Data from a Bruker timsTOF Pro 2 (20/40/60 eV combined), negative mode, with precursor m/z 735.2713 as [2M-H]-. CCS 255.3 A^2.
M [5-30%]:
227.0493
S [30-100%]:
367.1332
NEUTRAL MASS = 368.1406
FORMULA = C17H24N2O5S
GROUPS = carboxylic acid; amide; sulfonamide; benzene ring
SMILES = C1CC(C(=O)O)CCC1CNS(=O)(=O)c1cccc(C(=O)N(C)C)c1
